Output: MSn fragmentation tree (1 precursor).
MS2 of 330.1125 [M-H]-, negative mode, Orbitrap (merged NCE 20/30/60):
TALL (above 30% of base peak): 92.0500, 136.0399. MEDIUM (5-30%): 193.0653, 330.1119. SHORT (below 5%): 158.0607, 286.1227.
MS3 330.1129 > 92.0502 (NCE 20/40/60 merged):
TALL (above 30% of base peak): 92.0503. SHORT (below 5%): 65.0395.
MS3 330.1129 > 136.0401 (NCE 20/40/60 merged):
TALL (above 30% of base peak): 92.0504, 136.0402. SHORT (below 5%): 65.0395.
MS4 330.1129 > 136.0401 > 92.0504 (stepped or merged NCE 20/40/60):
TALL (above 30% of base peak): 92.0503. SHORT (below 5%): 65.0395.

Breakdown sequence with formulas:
C21H16NO3- -(C15H10O3)-> C6H6N-
C21H16NO3- -(C14H10O)-> C7H6NO2- -(CO2)-> C6H6N-
Question: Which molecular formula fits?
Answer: C21H17NO3
Question: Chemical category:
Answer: Benzenoids > Benzene and substituted derivatives > Benzoic acids and derivatives
Question: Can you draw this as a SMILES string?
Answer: CC(=CC(=O)Nc1ccccc1C(=O)O)c1ccc2ccccc2c1
